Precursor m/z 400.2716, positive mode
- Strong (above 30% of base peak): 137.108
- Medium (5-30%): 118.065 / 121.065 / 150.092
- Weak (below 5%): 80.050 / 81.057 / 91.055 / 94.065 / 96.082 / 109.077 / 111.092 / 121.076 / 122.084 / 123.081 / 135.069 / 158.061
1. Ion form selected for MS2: [M+H]+
2. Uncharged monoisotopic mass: 399.2634
3. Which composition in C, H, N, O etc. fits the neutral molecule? C22H33N5O2
4. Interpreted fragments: 150.092 C9H12NO+, 137.108 C8H13N2+, 121.065 C8H9O+, 118.065 C8H8N+, 111.092 C6H11N2+
5. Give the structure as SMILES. COc1ccc(C(CNC(=O)NC(C)c2c(C)nn(C)c2C)N2CCCC2)cc1
6. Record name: 1-[2-(4-methoxyphenyl)-2-(pyrrolidin-1-yl)ethyl]-3-[1-(1,3,5-trimethyl-1H-pyrazol-4-yl)ethyl]urea
7. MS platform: Bruker timsTOF Pro 2
8. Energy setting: 60 eV
9. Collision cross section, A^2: 200.1
